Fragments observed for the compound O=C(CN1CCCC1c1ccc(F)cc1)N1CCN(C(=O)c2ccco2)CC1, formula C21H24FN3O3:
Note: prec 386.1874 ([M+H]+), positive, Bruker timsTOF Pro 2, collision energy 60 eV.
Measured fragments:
68.0497 4
83.0292 3
95.0130 13
109.0450 100
121.0450 3
128.0622 3
129.0703 9
134.0526 8
138.0552 4
147.0609 6
149.0764 51
178.1025 5
